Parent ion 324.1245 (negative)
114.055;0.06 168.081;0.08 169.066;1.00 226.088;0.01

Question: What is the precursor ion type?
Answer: [M-H]-
Question: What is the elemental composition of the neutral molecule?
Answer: C19H19NO4
Question: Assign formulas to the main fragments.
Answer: 169.066 C12H9O-, 114.055 C5H8NO2-
Question: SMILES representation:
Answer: c1(OCC(=O)N2CCC(C(=O)O)C2)ccccc1-c1ccccc1
Question: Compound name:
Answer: 1-(2-{[1,1'-biphenyl]-2-yloxy}acetyl)pyrrolidine-3-carboxylic acid
Question: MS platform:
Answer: Bruker timsTOF Pro 2
Question: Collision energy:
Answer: 40 eV
Question: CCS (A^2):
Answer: 192.3
